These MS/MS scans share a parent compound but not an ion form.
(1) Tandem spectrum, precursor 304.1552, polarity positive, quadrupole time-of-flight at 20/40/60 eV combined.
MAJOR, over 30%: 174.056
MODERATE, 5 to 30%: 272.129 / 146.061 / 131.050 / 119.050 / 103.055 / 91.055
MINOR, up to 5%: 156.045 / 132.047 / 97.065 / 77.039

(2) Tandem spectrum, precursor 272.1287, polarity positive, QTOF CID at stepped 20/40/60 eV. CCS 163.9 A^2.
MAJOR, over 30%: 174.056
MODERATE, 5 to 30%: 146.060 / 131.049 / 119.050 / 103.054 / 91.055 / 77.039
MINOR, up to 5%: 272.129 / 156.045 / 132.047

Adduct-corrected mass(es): 303.1479 from 304.1552 as [M+H]+, 303.1476 from 272.1287 as [M+H-CH3OH]+.
Question: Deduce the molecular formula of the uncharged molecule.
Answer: C17H21NO4
Question: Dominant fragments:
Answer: from the [M+H-CH3OH]+ precursor, 174.056 C10H8NO2+; 146.060 C9H8NO+; 131.049 C9H7O+; 119.050 C8H7O+; 91.055 C7H7+
Question: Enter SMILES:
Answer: COCc1c(C(=O)NC2(C)CCOCC2)oc2ccccc12
Question: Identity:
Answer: 3-(methoxymethyl)-N-(4-methyloxan-4-yl)-1-benzofuran-2-carboxamide
